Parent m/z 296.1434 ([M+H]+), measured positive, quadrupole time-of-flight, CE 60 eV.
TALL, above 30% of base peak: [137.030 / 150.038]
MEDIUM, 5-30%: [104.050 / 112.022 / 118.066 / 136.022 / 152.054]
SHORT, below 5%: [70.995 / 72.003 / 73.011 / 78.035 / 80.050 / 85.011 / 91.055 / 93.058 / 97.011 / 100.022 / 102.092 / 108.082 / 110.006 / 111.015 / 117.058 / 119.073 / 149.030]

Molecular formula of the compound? C14H21N3O2S
Annotated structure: Cc1cnc(C(NC(=O)N2CCOCC2C)C2CC2)s1
